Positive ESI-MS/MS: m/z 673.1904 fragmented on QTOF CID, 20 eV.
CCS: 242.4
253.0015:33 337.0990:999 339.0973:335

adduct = [2M+H]+
formula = C13H21ClN2O4S
precursor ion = C26H43Cl2N4O8S2+
